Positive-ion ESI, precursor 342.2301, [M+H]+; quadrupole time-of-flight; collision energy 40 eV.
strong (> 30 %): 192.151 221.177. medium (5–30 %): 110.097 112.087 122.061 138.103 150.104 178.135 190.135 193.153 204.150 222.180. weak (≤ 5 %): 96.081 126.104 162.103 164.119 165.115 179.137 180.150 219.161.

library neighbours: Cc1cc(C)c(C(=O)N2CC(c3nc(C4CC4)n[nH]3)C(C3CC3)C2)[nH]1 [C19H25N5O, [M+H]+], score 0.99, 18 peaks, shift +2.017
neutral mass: 341.2216
formula: C19H27N5O
fragments: 221.177 C12H21N4+; 192.151 C11H18N3+; 150.104 C8H12N3+; 122.061 C7H8NO+; 112.087 C5H10N3+
smiles: Cc1cc(C)c(C(=O)N2CC(c3nc(C(C)C)n[nH]3)C(C3CC3)C2)[nH]1
